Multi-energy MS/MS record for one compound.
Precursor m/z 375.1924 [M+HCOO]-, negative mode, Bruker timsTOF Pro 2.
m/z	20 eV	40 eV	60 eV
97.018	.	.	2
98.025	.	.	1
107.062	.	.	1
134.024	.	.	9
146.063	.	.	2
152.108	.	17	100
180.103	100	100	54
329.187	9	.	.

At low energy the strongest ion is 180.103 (C10H14NO2-), but at high energy 152.108 (C9H14NO-) outgrows it.
Question: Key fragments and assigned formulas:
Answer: 180.103 C10H14NO2-; 152.108 C9H14NO-
Question: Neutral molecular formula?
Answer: C19H26N2O3
Question: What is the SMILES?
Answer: CCOc1ccc(N2CC(C(=O)NC3CCCCC3)CC2=O)cc1
